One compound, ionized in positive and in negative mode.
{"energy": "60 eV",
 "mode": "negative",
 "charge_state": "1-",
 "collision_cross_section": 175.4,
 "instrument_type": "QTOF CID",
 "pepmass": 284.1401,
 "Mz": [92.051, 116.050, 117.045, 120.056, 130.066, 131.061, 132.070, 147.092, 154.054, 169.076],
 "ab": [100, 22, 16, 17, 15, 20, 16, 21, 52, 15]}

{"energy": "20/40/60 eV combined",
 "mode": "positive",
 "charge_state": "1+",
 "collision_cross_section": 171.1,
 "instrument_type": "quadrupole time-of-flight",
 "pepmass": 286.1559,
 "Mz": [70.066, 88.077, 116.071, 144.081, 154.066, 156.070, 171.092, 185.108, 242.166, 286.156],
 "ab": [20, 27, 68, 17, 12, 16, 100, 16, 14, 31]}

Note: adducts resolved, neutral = 285.1474 from 284.1401 as [M-H]-; 285.1486 from 286.1559 as [M+H]+.
- What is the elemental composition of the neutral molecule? C16H19N3O2
- Assigned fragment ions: from the [M+H]+ precursor, 171.092 C11H11N2+; 156.070 C10H8N2+; 116.071 C5H10NO2+; 88.077 C4H10NO+; 70.066 C4H8N+
- Connectivity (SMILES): CCC(C(=O)O)N1CCc2c(cnn2-c2ccccc2)C1
- Title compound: 2-{1-phenyl-1H,4H,5H,6H,7H-pyrazolo[4,3-c]pyridin-5-yl}butanoic acid
